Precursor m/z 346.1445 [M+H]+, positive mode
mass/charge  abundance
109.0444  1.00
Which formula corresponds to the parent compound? C19H20FNO4. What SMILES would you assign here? CC1CCN(C(=O)c2cc(=O)c(OCc3ccc(F)cc3)co2)CC1. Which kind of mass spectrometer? Orbitrap ID-X. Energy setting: NCE 20%.
